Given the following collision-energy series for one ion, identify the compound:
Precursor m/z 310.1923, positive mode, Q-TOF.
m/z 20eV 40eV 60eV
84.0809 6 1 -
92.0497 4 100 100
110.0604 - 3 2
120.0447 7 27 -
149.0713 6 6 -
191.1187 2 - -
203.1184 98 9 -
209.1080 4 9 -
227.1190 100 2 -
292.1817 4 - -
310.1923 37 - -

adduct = [M+H]+
formula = C19H23N3O
smiles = Cc1cccc(NC2CCN(C(=O)c3cccc(C)n3)CC2)c1
